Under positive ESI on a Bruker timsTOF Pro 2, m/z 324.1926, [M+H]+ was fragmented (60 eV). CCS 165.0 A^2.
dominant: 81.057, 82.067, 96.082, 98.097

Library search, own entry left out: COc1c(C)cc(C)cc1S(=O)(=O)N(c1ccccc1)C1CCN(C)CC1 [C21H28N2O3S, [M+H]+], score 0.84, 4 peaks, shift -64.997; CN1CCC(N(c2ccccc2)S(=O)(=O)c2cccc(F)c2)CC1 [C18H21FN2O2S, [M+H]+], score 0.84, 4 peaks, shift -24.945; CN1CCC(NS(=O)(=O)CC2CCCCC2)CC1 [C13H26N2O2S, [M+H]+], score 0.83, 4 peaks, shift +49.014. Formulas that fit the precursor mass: C16H25N3O4 (+2.5 ppm), C14H30NO5P (-2.6 ppm), C14H22FN7O (-5.1 ppm), C21H25NO2 (-9.9 ppm); 23 CHNOPSFCl formulas within 10 ppm. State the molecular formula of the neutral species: C16H25N3O4. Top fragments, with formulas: 98.097 C6H12N+; 96.082 C6H10N+; 82.067 C5H8N+; 81.057 C5H7N+. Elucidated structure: COC1CCCCN(CC(=O)NCCc2c(C)noc2C)C1=O.
